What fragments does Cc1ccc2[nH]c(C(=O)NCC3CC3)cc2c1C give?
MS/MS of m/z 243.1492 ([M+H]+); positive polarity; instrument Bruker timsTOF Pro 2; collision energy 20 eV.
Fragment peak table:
strong (>30%): 146.0973 [C10H12N+] 172.0765 [C11H10NO+] 243.1500 [C15H19N2O+]
weak (<5%): 144.0817 [C10H10N+] 189.1022 [C11H13N2O+] 200.1441
Collision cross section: 159.3
